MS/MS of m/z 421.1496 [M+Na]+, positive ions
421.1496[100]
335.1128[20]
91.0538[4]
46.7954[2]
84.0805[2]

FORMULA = C19H27ClN2O5
SMILES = COC(=O)CC(NC(=O)C(NC(=O)OC(C)C)C(C)C)c1ccc(Cl)cc1
NAME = (S,S)-Valifenalate
INSTRUMENT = Orbitrap ID-X
COLLISION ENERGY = NCE 20/45/60 merged
